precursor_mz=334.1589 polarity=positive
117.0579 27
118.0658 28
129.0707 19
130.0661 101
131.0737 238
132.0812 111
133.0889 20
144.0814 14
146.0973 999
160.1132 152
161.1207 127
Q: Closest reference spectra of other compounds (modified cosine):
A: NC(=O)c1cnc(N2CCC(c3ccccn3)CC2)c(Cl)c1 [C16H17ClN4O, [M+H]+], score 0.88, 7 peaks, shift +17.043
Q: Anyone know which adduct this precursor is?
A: [M+H]+
Q: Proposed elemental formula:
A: C17H23N3O2S
Q: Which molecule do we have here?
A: 8-ethyl-1-{[1-(propan-2-yl)-1H-imidazol-4-yl]sulfonyl}-1,2,3,4-tetrahydroquinoline
Q: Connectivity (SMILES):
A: c1nc(S(=O)(=O)N2CCCc3cccc(CC)c32)cn1C(C)C
Q: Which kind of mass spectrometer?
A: Bruker timsTOF Pro 2
Q: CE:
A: 60 eV
Q: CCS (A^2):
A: 176.9
